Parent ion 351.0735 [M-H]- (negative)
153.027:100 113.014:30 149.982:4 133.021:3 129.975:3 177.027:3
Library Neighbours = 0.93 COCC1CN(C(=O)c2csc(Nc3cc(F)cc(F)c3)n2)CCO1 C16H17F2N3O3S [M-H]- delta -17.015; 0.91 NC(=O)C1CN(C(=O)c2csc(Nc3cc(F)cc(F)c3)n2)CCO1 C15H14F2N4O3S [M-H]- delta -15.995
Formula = C15H14F2N4O2S
Smiles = C1(C(=O)NC)CN(C(=O)c2csc(Nc3cc(F)cc(F)c3)n2)C1
Instrument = Bruker timsTOF Pro 2
Collision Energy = 60 eV
Ccs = 177.0
